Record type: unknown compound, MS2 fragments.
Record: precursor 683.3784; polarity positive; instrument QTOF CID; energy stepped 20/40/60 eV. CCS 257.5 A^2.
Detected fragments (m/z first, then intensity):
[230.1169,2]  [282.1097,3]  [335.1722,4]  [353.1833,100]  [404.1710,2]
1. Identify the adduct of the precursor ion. [2M+Na]+
2. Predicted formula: C19H26N2O3
3. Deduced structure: Cc1ccc(O)c(NC(=O)C2CCCCC2C(=O)N2CCCC2)c1
